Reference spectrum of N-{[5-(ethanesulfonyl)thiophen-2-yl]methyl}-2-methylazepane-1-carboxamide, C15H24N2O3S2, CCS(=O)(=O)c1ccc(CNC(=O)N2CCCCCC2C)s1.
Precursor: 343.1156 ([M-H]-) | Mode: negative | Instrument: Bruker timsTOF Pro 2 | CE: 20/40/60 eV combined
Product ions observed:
strong (>30%): 174.989
medium (5-30%): 80.981 93.002 343.116
weak (<5%): 97.983 249.106
CCS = 183.5
